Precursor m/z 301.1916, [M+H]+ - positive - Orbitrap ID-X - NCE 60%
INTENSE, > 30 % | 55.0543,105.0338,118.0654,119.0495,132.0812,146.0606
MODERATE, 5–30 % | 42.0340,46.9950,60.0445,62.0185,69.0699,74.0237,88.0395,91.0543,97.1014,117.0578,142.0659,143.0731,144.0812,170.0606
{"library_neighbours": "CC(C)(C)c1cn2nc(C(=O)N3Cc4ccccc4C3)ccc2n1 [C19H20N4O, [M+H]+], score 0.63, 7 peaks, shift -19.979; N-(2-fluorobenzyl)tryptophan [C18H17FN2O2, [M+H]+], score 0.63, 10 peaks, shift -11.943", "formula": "C18H24N2O2", "name": "N-(cyclohexylmethyl)tryptophan", "smiles": "O=C(O)C(Cc1c[nH]c2ccccc12)NCC1CCCCC1"}
